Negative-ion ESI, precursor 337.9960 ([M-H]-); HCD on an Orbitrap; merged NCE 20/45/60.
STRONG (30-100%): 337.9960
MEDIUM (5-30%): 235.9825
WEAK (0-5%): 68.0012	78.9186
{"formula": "C13H14BrN3OS", "fragments": "235.9825 C9H7BrN3-", "groups": "thioether, benzene ring, aryl bromide", "smiles": "CCC1SC(NN=C(C)c2ccc(Br)cc2)=NC1=O"}
